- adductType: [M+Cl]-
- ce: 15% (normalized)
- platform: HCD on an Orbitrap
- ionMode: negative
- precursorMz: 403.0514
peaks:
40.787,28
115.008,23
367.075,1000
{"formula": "C14H17ClN6O2S", "precursor_ion": "C14H17Cl2N6O2S-", "neutral_losses": "ClH (hydrogen chloride) to 367.075", "smiles": "Cn1nnnc1SCC(=O)Nc1cc(Cl)ccc1N1CCOCC1"}
